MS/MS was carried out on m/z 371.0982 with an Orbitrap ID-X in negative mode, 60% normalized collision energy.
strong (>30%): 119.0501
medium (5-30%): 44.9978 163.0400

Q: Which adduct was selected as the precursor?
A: [M+HCOO]-
Q: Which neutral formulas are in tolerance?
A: C13H20F2O5S (+0.1 ppm), C17H15FN4S (-0.5 ppm), C15H18O8 (-0.5 ppm), C12H18F3N2O3P (-2.2 ppm), C14H13F3N4O2 (+2.9 ppm); 35 CHNOPSFCl formulas within 5 ppm
Q: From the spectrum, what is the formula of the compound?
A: C15H18O8
Q: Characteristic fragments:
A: 163.0400 = coumarate
Q: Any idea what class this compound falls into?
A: Carbohydrates and carbohydrate conjugates
Q: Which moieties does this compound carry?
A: carboxylic acid, alcohol, glycoside, benzene ring
Q: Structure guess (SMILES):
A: O=C(O)C=Cc1ccc(OC2OC(CO)C(O)C(O)C2O)cc1
Q: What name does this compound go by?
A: 4-O-beta-D-glucosyl-4-coumaric acid
